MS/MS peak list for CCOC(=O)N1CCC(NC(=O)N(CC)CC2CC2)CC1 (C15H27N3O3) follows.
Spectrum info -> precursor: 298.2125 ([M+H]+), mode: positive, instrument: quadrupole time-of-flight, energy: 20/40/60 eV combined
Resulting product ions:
strong (>30%): 126.092 [C7H12NO+] 298.212 [C15H28N3O3+]
medium (5-30%): 98.097 [C6H12N+] 100.113 [C6H14N+] 98.060 [C5H8NO+] 127.087 [C6H11N2O+] 199.109 [C9H15N2O3+] 84.082 [C5H10N+] 173.129 [C8H17N2O2+] 128.072 [C6H10NO2+] 156.101 [C8H14NO2+]
weak (<5%): 227.174
